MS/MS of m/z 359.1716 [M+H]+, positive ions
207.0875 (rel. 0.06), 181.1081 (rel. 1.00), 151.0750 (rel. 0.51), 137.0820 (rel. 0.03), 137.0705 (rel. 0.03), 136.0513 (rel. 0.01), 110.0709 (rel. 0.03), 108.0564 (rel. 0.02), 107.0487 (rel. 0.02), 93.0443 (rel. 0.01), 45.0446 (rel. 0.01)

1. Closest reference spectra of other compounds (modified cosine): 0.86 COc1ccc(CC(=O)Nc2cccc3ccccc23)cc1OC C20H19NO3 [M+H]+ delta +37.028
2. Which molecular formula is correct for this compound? C18H22N4O4
3. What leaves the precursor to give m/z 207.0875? C9H12O2
4. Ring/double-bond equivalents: 10
5. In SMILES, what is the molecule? COc1ccc(CC(=O)Nc2cc(N3CCOCC3)ncn2)cc1OC
6. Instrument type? Orbitrap ID-X
7. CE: NCE 60%
